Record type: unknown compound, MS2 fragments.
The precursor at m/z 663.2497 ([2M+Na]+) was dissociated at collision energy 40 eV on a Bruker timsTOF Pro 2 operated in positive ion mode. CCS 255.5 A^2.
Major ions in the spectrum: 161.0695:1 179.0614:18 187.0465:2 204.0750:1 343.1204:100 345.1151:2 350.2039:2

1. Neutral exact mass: 320.1307
2. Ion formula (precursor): C30H40N8NaO4S2+
3. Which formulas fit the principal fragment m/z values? 179.0614 C7H12N2NaS+
4. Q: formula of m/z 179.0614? C7H12N2NaS+
5. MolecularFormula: C15H20N4O2S
6. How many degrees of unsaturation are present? 8
7. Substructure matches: methoxy, urea, pyridine, thiazole
8. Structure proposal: COc1ccc(NC(=O)NC(C)(C)c2nc(C)cs2)c(C)n1
